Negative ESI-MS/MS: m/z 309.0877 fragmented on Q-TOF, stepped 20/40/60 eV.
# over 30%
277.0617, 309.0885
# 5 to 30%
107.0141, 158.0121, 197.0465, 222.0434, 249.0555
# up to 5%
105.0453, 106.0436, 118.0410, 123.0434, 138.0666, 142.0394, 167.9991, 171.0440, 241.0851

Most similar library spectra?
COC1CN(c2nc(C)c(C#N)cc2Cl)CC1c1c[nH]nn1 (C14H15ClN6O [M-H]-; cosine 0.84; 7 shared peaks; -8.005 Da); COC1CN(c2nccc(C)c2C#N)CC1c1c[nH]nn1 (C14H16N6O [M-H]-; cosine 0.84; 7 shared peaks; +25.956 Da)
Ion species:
[M-H]-
Possible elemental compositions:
C12H15ClN6O2 (+1.5 ppm), C11H15N6O3P (+2.1 ppm), C7H17F3N4O4S (+8.8 ppm); 58 CHNOPSFCl formulas within 10 ppm
What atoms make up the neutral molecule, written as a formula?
C12H15ClN6O2
Main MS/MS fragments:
277.0617 C11H10ClN6O-, 222.0434 C10H9ClN3O-, 158.0121 C5H5ClN3O-, 138.0666 C6H8N3O-, 118.0410 C6H4N3-
Name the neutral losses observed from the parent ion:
CH4O (methanol) to 277.0617
What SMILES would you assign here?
COc1ncc(Cl)c(N2CC(OC)C(c3c[nH]nn3)C2)n1
